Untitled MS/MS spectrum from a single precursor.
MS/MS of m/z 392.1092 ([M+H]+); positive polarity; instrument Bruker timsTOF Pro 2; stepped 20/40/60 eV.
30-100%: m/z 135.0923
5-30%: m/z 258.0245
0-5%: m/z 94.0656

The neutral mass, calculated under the [M+H]+ assumption, is 392.1092 - 1.0073 = 391.1019 Da.
150 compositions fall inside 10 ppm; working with C18H16ClF2N5O (+2.0 ppm; RDBE 12).
The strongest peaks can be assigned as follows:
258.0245 C10H7ClF2N3O+, loss of C8H10N2
94.0656 C6H8N+, loss of C12H9ClF2N4O
Structural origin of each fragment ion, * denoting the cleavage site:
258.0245 *Nc1cnn(-c2ccc(F)cc2F)c(=O)c1Cl
Record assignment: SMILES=Cn1ncc2c1CCCC2Nc1cnn(-c2ccc(F)cc2F)c(=O)c1Cl; formula=C18H16ClF2N5O
